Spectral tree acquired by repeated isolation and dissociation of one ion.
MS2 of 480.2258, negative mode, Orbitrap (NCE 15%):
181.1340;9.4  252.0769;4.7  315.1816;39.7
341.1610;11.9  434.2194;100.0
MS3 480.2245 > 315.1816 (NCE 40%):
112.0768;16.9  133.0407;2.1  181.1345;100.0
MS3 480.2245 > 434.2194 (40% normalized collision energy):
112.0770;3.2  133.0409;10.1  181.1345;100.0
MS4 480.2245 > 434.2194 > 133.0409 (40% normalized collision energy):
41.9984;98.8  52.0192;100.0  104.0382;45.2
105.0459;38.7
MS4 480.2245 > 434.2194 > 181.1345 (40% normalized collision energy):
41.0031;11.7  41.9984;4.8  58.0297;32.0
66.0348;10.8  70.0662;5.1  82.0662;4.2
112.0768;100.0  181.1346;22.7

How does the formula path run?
C25H30N5O5- -(C8H7NO3)-> C17H23N4O2-
C25H30N5O5- -(CH2O2)-> C24H28N5O3- -(C17H23N3O2)-> C7H5N2O-
C25H30N5O5- -(CH2O2)-> C24H28N5O3- -(C14H11N3O2)-> C10H17N2O-
1. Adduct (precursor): [M+HCOO]-
2. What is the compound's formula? C24H29N5O3
3. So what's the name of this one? N3-(CYCLOPROPYLMETHYL)-N1-{4-[(PHENYLCARBAMOYL)AMINO]PHENYL}PIPERIDINE-1,3-DICARBOXAMIDE
4. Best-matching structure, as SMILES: O=C(Nc1ccccc1)Nc1ccc(NC(=O)N2CCCC(C(=O)NCC3CC3)C2)cc1
